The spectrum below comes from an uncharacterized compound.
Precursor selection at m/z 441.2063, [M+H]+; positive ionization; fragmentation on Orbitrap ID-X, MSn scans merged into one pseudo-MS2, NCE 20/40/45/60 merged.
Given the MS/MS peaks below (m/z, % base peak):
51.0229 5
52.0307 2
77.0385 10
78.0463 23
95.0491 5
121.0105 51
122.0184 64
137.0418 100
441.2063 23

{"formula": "C22H28N6O2S", "smiles": "CSc1ccc(CNC(=O)Cn2nc3c(N4CC(C)CC(C)C4)nccn3c2=O)cc1"}
